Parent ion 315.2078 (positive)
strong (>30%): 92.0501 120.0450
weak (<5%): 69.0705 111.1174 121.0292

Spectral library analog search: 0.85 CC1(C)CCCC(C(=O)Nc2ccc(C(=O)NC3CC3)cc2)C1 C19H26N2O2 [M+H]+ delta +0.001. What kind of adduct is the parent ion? [M+H]+. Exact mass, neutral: 314.1994. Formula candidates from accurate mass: C11H28ClFN6O (+2.6 ppm), C19H26N2O2 (+3.5 ppm), C13H28F2N2O4 (-3.8 ppm), C16H30ClF3 (+5.4 ppm), C16H30N2O2S (-7.2 ppm); 19 CHNOPSFCl formulas within 10 ppm. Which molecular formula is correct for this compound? C19H26N2O2. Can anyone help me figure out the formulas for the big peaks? 120.0450 C7H6NO+, 92.0501 C6H6N+. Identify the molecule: N-cyclopropyl-4-(4,4-dimethylcyclohexaneamido)benzamide. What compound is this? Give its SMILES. c1cc(NC(=O)C2CCC(C)(C)CC2)ccc1C(=O)NC1CC1. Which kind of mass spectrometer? Bruker timsTOF Pro 2. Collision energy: 60 eV. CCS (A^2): 191.5.
